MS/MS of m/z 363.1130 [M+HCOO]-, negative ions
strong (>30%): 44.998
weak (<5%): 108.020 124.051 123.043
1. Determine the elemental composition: C15H18N4O2S
2. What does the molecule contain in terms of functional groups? amide; pyrrolidine; thiophene; pyrazole
3. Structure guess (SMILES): CC(=O)Nc1cnn(C2CCN(C(=O)c3cc(C)cs3)C2)c1
4. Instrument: Orbitrap ID-X
5. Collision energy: NCE 60%
